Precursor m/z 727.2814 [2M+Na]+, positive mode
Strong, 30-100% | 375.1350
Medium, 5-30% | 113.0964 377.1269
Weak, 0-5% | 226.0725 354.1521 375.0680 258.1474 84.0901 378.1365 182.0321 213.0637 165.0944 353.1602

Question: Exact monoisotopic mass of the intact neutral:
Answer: 352.1457
Question: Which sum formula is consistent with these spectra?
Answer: C17H24N2O4S
Question: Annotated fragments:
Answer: 375.1350 C17H24N2NaO4S+; 113.0964 C7H13O+
Question: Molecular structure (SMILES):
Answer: CNS(=O)(=O)c1ccc2c(c1)N(C(=O)C1OCCC1C(C)C)CC2
Question: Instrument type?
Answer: Bruker timsTOF Pro 2
Question: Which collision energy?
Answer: 60 eV
Question: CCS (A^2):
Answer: 254.8
